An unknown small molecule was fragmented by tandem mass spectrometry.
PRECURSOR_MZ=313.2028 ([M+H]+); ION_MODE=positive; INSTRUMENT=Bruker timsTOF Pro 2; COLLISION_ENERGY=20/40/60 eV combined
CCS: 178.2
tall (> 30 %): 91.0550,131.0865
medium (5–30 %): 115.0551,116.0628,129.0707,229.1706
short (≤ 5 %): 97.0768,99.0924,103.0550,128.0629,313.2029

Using [M+H]+, the arithmetic 313.2028 - 1.0073 gives 312.1955 Da for M.
20 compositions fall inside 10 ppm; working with C18H24N4O (+1.6 ppm; RDBE 9).
Here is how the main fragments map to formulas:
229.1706 C15H21N2+, loss of C3H4N2O
131.0865 C10H11+, loss of C8H14N4O
129.0707 C10H9+, loss of C8H16N4O
116.0628 C9H8+, loss of C9H17N4O
115.0551 C9H7+, loss of C9H18N4O
97.0768 C5H9N2+, loss of C13H16N2O
91.0550 C7H7+, loss of C11H18N4O; benzyl/tropylium
Cleavage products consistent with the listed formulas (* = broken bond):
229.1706 *C1CN(CC(C)=Cc2ccccc2)CCN1C
131.0865 *CC(C)=Cc1ccccc1
129.0707 *CC(C)=Cc1ccccc1
116.0628 *C(C)=Cc1ccccc1
Final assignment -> 1-methyl-2-(3-methyl-1,2,4-oxadiazol-5-yl)-4-(2-methyl-3-phenylprop-2-en-1-yl)piperazine, C18H24N4O, CC(=Cc1ccccc1)CN1CCN(C)C(c2nc(C)no2)C1
